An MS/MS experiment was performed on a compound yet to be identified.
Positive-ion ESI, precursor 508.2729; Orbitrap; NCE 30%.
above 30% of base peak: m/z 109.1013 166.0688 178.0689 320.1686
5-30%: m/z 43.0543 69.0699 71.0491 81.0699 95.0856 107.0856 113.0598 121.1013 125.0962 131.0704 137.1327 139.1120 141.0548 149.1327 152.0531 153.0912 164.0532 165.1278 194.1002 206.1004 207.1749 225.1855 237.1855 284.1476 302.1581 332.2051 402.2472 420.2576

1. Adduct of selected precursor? [M+H]+
2. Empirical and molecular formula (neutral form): C27H41NO6S
3. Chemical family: Phenylpropanoids and polyketides > Macrolides and analogues > Epothilones and analogues
4. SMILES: CC(=Cc1csc(C)n1)C1CC2OC2(C)CCCC(C)C(O)C(C)C(=O)C(C)(C)C(O)CC(=O)O1
5. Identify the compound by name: Epothilone B
6. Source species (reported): Sorangium cellulosum, Myxococcus xanthus
